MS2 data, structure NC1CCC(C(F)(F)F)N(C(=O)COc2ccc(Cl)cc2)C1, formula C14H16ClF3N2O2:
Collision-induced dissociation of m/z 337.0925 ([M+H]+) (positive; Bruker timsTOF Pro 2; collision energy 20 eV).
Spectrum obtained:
ABUNDANT: 141.0106, 152.0685, 292.0717, 320.0666 | LESS ABUNDANT: 164.0687, 193.0713, 337.0931 | LOW ABUNDANCE: 113.0156, 181.0955
